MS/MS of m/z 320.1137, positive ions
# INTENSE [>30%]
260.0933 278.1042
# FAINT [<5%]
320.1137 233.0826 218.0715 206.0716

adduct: [M+H]+
formula: C17H13N5O2
fragments: 278.1042 C15H12N5O+; 260.0933 C15H10N5+
smiles: COC(=O)c1cc2c([nH]c3ccccc32)c(-c2ccnc(N)n2)n1
instrument: Orbitrap ID-X
collision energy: NCE 45
